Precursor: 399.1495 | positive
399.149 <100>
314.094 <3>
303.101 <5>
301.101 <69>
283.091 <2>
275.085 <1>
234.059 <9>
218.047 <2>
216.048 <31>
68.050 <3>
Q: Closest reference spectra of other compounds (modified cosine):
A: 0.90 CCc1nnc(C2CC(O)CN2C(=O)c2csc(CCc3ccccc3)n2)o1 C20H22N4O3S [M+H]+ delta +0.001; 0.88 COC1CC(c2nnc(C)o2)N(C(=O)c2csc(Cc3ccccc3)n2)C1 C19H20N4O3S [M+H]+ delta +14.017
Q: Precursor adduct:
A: [M+H]+
Q: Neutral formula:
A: C20H22N4O3S
Q: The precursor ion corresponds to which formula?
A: C20H23N4O3S+
Q: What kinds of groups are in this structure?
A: amide; alcohol; benzene ring; pyrrolidine; thiazole
Q: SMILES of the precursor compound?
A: CCc1nnc(C2CC(O)CN2C(=O)c2csc(Cc3ccc(C)cc3)n2)o1
Q: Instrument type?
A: Bruker timsTOF Pro 2
Q: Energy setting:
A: 20 eV
Q: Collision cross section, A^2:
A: 195.1
